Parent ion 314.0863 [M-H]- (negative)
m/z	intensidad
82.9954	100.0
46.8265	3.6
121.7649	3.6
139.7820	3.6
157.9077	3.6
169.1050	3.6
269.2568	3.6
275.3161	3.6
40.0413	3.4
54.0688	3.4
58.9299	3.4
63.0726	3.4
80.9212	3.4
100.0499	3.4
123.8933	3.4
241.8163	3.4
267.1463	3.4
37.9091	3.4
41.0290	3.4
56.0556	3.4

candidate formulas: C10H17N7OS2 (-0.1 ppm), C17H17NO3S (+2.1 ppm), C11H19F2NO5S (-5.2 ppm), C14H21NO3S2 (-8.6 ppm), C15H16F3NOS (+9.9 ppm); 50 CHNOPSFCl formulas within 10 ppm
formula: C17H17NO3S
fragments: 82.9954 C4H3S-, 41.0290 C2H3N-
smiles: O=C(c1cccs1)N1CCC(C(=O)O)(c2ccccc2)CC1
name: 4-phenyl-1-(thiophene-2-carbonyl)piperidine-4-carboxylic acid
instrument: Bruker timsTOF Pro 2
collision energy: 40 eV
ccs: 263.2
